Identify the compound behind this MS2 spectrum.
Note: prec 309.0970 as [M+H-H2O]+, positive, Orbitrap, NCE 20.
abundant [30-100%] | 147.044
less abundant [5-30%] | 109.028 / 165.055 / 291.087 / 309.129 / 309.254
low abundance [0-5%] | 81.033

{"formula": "C15H18O8", "smiles": "C1(OC(=O)C=Cc2ccccc2O)OC(CO)C(O)C(O)C1O"}
